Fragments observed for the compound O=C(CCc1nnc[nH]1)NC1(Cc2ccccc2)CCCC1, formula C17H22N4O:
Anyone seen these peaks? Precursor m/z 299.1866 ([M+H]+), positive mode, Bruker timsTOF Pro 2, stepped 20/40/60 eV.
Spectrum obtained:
81.0700   4
91.0543   45
96.0558   52
117.0701   2
124.0511   100
141.0778   41
159.1172   7
299.1869   8
